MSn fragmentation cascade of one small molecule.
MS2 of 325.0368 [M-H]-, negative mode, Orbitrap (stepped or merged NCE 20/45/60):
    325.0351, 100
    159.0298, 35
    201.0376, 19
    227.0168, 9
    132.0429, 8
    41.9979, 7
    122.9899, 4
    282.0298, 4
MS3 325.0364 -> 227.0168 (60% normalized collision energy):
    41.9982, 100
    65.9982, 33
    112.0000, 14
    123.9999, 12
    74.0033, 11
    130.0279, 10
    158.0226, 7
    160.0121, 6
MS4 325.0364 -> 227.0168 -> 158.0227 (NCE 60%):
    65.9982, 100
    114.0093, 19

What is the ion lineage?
C13H8F3N4OS- -(C5H6S)-> C8H2F3N4O- -(CF3)-> C7H2N4O-
{"formula": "C13H9F3N4OS", "smiles": "FC(F)(F)c1cc2ncc(NC(=O)Cc3cccs3)cn2n1"}
